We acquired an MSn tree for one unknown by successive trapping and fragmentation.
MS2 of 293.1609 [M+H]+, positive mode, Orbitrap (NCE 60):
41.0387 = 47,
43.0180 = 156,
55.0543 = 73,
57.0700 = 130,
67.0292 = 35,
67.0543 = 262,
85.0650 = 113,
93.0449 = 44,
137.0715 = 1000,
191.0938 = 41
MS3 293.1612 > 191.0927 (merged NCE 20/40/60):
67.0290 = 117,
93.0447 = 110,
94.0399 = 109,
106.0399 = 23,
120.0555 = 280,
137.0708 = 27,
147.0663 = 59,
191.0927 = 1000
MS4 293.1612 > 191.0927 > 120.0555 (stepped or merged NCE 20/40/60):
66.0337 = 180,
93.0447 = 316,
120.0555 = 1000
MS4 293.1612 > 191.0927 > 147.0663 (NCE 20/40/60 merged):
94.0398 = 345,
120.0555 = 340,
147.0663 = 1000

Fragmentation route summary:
C14H21N4O3+ -(C5H10O2)-> C9H11N4O+ -(C3H5NO)-> C6H6N3+
C14H21N4O3+ -(C5H10O2)-> C9H11N4O+ -(C2H4O)-> C7H7N4+
1. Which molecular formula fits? C14H20N4O3
2. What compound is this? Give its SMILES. O=C(NCC1CCCO1)c1cc(N2CCOCC2)ncn1
